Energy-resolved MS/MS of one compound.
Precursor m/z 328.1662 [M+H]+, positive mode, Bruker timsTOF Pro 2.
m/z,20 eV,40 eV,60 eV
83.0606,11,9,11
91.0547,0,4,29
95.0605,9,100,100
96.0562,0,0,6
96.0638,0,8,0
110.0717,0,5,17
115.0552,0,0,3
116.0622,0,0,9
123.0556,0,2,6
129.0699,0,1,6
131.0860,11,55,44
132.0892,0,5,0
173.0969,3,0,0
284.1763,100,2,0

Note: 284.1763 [C17H22N3O+] is the top peak at low CE, replaced by 95.0605 [C5H7N2+] once the energy is high.
Q: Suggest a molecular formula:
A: C18H21N3O3
Q: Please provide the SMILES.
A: Cn1nccc1C(NC(=O)CC1CCCc2ccccc21)C(=O)O
